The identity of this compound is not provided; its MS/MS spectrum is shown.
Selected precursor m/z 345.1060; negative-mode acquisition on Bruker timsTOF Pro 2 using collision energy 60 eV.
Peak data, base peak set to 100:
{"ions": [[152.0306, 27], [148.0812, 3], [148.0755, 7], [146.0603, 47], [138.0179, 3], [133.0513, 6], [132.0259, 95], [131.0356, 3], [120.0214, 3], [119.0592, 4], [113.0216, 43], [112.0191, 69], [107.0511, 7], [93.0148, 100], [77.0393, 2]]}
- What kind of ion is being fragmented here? [M-H]-
- Fragment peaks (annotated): 152.0306 C8H4F2N-; 148.0755 C9H10NO-; 146.0603 C9H8NO-; 133.0513 C8H7NO-; 131.0356 C8H5NO-; 112.0191 C8H2N-; 93.0148 C6H2F-
- Proposed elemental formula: C18H16F2N2O3
- Rings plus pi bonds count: 11
- Detected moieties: amide, benzene ring, aryl fluoride
- Top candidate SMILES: CN(C(=O)CNC(=O)c1cc(F)cc(F)c1)c1ccc2c(c1)CCO2
